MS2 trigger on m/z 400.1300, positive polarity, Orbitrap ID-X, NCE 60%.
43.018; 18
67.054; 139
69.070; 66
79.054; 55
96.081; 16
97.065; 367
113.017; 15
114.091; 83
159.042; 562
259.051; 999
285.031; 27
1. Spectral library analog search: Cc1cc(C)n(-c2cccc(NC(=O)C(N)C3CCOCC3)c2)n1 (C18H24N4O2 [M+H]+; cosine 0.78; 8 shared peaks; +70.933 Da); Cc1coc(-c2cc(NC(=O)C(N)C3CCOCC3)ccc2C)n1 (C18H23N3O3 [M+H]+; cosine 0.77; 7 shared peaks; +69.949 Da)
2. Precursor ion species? [M+H]+
3. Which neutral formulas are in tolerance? C18H20F3N3O2S (-0.3 ppm), C21H22FN3S2 (-3.0 ppm), C19H21F3NO3P (+4.0 ppm), C15H28Cl2N3O3P (-4.5 ppm); 74 CHNOPSFCl formulas within 5 ppm
4. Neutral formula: C18H20F3N3O2S
5. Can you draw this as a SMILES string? NC(C(=O)Nc1ncc(Cc2ccc(C(F)(F)F)cc2)s1)C1CCOCC1
